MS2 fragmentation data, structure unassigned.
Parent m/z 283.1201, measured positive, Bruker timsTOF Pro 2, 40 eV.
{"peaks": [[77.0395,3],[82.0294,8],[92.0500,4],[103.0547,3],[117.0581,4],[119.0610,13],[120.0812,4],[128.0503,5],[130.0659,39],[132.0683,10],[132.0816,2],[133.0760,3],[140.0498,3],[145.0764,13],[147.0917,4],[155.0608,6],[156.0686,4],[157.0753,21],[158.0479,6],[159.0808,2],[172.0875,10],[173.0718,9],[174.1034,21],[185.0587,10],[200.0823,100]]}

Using [M+H]+, the arithmetic 283.1201 - 1.0073 gives 282.1128 Da for M.
A 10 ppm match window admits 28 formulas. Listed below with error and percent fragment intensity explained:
C13H19N2O3P -1.8 ppm, 94%
C15H14N4O2 +4.1 ppm, 100%
C10H15ClN8 +7.1 ppm, 95%
C8H11FN10O +9.5 ppm, 100%
Tied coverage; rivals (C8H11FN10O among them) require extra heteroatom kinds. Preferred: C15H14N4O2, +4.1 ppm, RDBE 11.
What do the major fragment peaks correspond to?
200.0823 C11H10N3O+, loss of C4H5NO
174.1034 C10H12N3+, loss of C5H3NO2
172.0875 C10H10N3+, loss of C5H5NO2
157.0753 C10H9N2+, loss of C5H6N2O2
155.0608 C10H7N2+, loss of C5H8N2O2
145.0764 C9H9N2+, loss of C6H6N2O2
82.0294 C4H4NO+, loss of C11H11N3O
Product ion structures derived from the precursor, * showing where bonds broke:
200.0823 *C(=O)Nc1c(C)cnn1-c1ccccc1
174.1034 *Nc1c(C)cnn1-c1ccccc1
172.0875 *Nc1c(C)cnn1-c1ccccc1
157.0753 *c1c(C)cnn1-c1ccccc1
Identified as Cc1cnn(-c2ccccc2)c1NC(=O)Cc1ccon1 (molecular formula C15H14N4O2).
